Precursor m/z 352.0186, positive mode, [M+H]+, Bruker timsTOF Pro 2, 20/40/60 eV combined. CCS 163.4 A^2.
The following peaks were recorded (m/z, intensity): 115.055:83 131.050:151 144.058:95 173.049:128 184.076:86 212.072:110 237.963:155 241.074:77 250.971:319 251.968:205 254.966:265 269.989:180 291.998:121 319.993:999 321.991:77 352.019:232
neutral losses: CH4O (methanol) to 319.993
formula: C15H14BrNO4
smiles: C=CCc1c(C(=O)OC)ccc(Br)c1OCc1ccon1
